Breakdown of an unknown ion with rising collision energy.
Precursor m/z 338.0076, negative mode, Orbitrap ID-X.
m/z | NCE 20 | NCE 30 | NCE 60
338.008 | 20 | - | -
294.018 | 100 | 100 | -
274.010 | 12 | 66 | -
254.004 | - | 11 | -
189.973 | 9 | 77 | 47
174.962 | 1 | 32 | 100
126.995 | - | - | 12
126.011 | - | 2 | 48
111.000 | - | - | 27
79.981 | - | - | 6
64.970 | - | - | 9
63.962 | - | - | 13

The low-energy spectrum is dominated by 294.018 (C11H11ClF2NO2S-), the high-energy spectrum by 174.962 (C6H4ClO2S-).
Adduct	[M-H]-
Fragments	294.018 C11H11ClF2NO2S-; 274.010 C11H10ClFNO2S-; 254.004 C11H9ClNO2S-; 174.962 C6H4ClO2S-; 126.995 C6H4ClO-; 111.000 C6H4Cl-; 63.962 O2S-
Formula	C12H12ClF2NO4S
Smiles	C1C(NS(=O)(=O)c2ccc(C(=O)O)cc2Cl)CCC1(F)F
